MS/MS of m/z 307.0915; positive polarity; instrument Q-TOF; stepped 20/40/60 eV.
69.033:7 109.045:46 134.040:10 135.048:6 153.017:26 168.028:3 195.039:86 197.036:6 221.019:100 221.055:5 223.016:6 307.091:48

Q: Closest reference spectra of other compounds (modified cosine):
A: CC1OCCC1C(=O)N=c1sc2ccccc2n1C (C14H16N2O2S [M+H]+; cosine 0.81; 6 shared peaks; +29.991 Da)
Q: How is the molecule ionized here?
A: [M+H]+
Q: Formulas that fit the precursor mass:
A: C23H11F (-0.8 ppm), C15H15FN2O2S (+1.3 ppm), C14H17ClF2O3 (+2.6 ppm), C10H11ClN10 (-4.7 ppm); 61 CHNOPSFCl formulas within 10 ppm
Q: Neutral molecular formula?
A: C15H15FN2O2S
Q: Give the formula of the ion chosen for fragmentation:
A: C15H16FN2O2S+
Q: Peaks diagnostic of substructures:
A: 109.045 = fluorobenzyl
Q: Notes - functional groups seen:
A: amide; benzene ring; thiazole; aryl fluoride
Q: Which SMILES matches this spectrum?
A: CC1OCCC1C(=O)Nc1ncc(-c2ccc(F)cc2)s1
Q: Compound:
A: N-[5-(4-fluorophenyl)-1,3-thiazol-2-yl]-2-methyloxolane-3-carboxamide
